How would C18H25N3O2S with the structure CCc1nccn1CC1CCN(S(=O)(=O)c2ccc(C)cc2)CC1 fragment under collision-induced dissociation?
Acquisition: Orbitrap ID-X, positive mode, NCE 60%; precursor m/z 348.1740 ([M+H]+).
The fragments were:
# Abundant [>30%]
91.0538 [C7H7+]; 109.0643; 119.0600 [C7H7N2+]; 155.0157 [C7H7O2S+]
# Less abundant [5-30%]
96.0804 [C6H10N+]; 97.0757 [C5H9N2+]; 252.1049 [C13H18NO2S+]
# Low abundance [<5%]
65.0382 [C5H5+]; 98.0960 [C6H12N+]
